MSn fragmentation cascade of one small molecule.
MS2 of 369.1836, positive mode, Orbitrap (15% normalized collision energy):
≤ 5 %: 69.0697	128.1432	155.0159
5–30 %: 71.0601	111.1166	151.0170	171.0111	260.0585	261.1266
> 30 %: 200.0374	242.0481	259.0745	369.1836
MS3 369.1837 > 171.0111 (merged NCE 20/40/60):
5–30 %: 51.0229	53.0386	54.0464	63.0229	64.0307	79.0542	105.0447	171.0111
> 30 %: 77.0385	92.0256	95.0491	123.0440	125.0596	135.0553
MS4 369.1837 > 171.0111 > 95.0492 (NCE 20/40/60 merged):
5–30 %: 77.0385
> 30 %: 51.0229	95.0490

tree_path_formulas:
C18H29N2O4S+ -(C11H22N2O)-> C7H7O3S+ -(CO2S)-> C6H7O+
Adduct	[M+H]+
Formula	C18H28N2O4S
Smiles	C(CC(=O)NC1CCCCCCC1)NS(=O)(=O)c1ccc(OC)cc1
